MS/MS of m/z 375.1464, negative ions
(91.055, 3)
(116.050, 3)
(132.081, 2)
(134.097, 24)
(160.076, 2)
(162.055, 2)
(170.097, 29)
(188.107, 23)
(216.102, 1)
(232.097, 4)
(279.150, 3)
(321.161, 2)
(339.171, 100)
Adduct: [M+Cl]-
Candidate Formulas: C15H33ClN2S2 (-1.1 ppm), C18H26F2N2S (-4.3 ppm), C20H24N2O3 (-5.0 ppm); 21 CHNOPSFCl formulas within 5 ppm
Formula: C20H24N2O3
Fragments: 339.171 C20H23N2O3-, 232.097 C13H14NO3-, 188.107 C12H14NO-, 170.097 C12H12N-, 134.097 C9H12N-, 116.050 C8H6N-, 91.055 C7H7-
Smiles: CCc1cccc(C)c1NC(=O)CC(NCc1ccccc1)C(=O)O
Name: 2-(benzylamino)-4-((2-ethyl-6-methylphenyl)amino)-4-oxobutanoic acid
Instrument: Orbitrap ID-X
Collision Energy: stepped or merged NCE 15/20/60
